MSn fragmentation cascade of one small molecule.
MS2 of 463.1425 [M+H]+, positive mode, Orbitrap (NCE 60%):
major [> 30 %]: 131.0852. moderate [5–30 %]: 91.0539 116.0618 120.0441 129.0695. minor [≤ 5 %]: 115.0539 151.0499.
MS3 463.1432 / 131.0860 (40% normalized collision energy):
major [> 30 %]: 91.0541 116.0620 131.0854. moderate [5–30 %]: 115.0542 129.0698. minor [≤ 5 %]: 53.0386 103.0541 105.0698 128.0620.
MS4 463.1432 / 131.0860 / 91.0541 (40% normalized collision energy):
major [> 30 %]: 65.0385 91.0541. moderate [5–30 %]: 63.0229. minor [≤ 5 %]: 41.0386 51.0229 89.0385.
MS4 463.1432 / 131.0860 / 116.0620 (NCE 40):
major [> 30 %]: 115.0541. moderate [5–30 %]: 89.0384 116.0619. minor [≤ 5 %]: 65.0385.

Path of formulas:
C24H23N4O4S+, minus C14H12N4O4S gives C10H11+, minus C3H4 gives C7H7+
C24H23N4O4S+, minus C14H12N4O4S gives C10H11+, minus CH3 gives C9H8+
Which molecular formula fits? C24H22N4O4S
SMILES: c1cc(S(=O)(=O)Nc2ccc(C(=O)NCc3ccc4c(c3)CCC4)cc2)cc2[nH]c(=O)[nH]c12
